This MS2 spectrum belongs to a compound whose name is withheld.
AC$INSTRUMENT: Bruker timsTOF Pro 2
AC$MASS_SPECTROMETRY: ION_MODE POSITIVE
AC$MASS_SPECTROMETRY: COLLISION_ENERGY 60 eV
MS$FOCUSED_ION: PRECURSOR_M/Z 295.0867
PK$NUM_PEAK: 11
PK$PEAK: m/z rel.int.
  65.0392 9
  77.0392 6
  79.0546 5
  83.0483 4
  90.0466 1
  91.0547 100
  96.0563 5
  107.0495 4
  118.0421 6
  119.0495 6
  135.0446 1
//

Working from [M+H]+: M = 295.0867 - 1.0073 = 294.0794 Da.
Taking C12H14N4O3S from the 48 candidates at 10 ppm (+2.6 ppm error, RDBE 8).
Can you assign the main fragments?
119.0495 C8H7O+, loss of C4H8N4O2S
96.0563 C4H6N3+, loss of C8H9NO3S
91.0547 C7H7+, loss of C5H8N4O3S; benzyl/tropylium
77.0392 C6H5+, loss of C6H10N4O3S; phenyl
65.0392 C5H5+, loss of C7H10N4O3S
Interpreted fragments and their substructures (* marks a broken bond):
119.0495 *c1cccc2c1OCC2
96.0563 *CCc1ncn[nH]1
Formula C12H14N4O3S - structure O=S(=O)(NCCc1ncn[nH]1)c1cccc2c1OCC2.
